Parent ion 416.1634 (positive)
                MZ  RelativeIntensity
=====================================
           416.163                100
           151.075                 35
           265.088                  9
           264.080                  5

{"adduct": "[M+H]+", "neutral_mass": "415.1566", "formula": "C21H25N3O4S", "smiles": "CCCc1cnc2c(c1SCc1cc(OC)cc(OC)c1)c(=O)n(C)c(=O)n2C", "instrument": "Orbitrap ID-X", "collision_energy": "NCE 20%"}
